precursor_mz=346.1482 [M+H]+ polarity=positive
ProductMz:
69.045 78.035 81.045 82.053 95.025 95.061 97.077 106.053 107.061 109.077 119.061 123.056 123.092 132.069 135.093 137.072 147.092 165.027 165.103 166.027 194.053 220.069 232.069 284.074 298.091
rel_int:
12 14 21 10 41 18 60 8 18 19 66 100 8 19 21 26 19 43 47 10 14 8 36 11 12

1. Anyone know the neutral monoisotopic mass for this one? 345.1401
2. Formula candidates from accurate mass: C17H17F2N5O (+2.3 ppm), C19H23NO3S (+3.1 ppm), C14H30Cl2NO2P (+5.2 ppm), C12H20FN7O2S (+7.5 ppm); 55 CHNOPSFCl formulas within 10 ppm
3. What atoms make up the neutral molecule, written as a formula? C17H17F2N5O
4. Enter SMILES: CCn1ccnc1C1OCCC1Nc1ncnc2cc(F)c(F)cc12
5. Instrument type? Bruker timsTOF Pro 2
6. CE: 60 eV
7. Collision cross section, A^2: 177.3
